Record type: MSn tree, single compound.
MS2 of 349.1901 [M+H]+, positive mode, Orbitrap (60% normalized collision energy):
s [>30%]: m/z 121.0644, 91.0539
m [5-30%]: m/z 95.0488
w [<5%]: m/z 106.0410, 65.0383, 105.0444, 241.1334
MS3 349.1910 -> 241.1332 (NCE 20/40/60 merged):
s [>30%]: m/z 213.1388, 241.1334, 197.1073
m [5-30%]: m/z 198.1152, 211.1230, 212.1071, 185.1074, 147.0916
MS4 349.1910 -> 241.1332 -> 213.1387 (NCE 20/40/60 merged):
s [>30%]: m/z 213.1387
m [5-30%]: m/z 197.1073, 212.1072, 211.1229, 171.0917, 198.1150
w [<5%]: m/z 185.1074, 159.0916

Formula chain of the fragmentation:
C22H25N2O2+ -(C7H8O)-> C15H17N2O+ -(CO)-> C14H17N2+
- Give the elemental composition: C22H24N2O2
- Please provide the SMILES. c1c(C)c(C)cc2c1N(Cc1cccc(OC)c1)C(=O)C1CCCC1=N2
